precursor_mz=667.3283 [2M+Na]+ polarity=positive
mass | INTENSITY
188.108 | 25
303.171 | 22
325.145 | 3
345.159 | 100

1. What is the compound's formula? C17H23FN2O3
2. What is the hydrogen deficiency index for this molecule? 7
3. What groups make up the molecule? amide, tertiary amine, benzene ring, morpholine, pyrrolidine
4. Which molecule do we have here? 4-[(2S,4R)-4-fluoro-1-(2-phenoxyethyl)pyrrolidine-2-carbonyl]morpholine
5. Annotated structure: O=C(C1CC(F)CN1CCOc1ccccc1)N1CCOCC1
6. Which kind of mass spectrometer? Bruker timsTOF Pro 2
7. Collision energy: 60 eV
8. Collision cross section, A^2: 244.0
